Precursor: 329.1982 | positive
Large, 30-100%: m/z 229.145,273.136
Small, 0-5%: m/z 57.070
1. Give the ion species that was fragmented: [M+H]+
2. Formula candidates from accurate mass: C18H24N4O2 (+3.0 ppm), C14H29FO7 (+3.6 ppm), C18H32OS2 (+4.5 ppm); 14 CHNOPSFCl formulas within 5 ppm
3. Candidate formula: C18H24N4O2
4. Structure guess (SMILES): CC(C)(C)OC(=O)N1CCN(c2cc(-c3ccccc3)[nH]n2)CC1
5. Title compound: tert-butyl 4-(3-phenyl-1H-pyrazol-5-yl)piperazine-1-carboxylate
6. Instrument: Orbitrap ID-X
7. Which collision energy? NCE 20
